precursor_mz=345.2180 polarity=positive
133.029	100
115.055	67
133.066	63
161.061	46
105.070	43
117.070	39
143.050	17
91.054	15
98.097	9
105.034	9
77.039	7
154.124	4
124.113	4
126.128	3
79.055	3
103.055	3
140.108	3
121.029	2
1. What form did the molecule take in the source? [M+H]+
2. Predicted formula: C20H28N2O3
3. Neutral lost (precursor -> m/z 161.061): C10H20N2O
4. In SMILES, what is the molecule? CC1CN(C2CCN(C(=O)c3ccccc3OC3CC3)CC2)CCO1
5. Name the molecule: 4-[1-(2-cyclopropoxybenzoyl)piperidin-4-yl]-2-methylmorpholine
6. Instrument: Bruker timsTOF Pro 2
7. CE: 40 eV
8. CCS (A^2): 176.6
